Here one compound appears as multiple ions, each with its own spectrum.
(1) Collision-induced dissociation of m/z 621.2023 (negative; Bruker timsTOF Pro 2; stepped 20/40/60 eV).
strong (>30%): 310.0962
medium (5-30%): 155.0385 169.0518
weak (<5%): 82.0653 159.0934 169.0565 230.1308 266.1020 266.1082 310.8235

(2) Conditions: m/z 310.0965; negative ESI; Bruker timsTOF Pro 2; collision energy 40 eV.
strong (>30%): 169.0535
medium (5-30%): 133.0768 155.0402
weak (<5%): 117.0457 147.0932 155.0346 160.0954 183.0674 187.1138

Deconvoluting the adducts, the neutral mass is 311.1048 from 621.2023 as [2M-H]-; 311.1038 from 310.0965 as [M-H]-.
Chemical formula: C14H18ClN3O3
Give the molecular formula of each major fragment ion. from the [M-H]- precursor, 133.0768 C8H9N2-
In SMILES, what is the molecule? CC(C)c1ncc(Cl)c(C(=O)N(C2CC2)C(C)C(=O)O)n1
